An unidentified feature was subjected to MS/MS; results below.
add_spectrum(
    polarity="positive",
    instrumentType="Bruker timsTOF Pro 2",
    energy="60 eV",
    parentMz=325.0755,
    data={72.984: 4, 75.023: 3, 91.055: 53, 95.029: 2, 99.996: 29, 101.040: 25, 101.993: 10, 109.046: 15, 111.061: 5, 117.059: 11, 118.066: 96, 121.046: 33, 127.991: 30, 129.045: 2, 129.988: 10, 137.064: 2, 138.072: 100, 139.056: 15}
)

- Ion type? [M+H]+
- Molecular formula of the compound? C15H14ClFN2O3
- SMILES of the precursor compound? COC(=O)C(Cc1ccc(F)cc1)NC(=O)c1cc(Cl)c[nH]1
- Name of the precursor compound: methyl 2-[(4-chloro-1H-pyrrol-2-yl)formamido]-3-(4-fluorophenyl)propanoate
